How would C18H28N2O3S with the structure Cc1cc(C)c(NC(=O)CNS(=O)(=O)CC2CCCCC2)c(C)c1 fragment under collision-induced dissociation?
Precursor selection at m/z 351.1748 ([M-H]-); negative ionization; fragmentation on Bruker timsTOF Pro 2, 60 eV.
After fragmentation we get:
63.9628 12 O2S-
78.9738 13 HNO2S-
79.9822 14 H2NO2S-
134.0984 100 C9H12N-
144.0817 33 C10H10N-
157.0899 13 C11H11N-
160.0755 2 C10H10NO-
173.1085 56 C11H13N2-
176.0729 3
191.1198 19 C11H15N2O-
CCS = 193.1
